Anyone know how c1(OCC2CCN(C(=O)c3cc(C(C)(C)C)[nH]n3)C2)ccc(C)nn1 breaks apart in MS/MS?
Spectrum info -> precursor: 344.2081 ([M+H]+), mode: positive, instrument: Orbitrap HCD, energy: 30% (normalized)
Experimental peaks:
strong (>30%): 169.0973 194.1290 [C10H16N3O+] 234.1605 [C13H20N3O+] 344.2083 [C18H26N5O2+]
medium (5-30%): 180.1134 [C9H14N3O+] 84.0807 [C5H10N+] 151.0868 [C8H11N2O+] 177.1024 [C10H13N2O+]
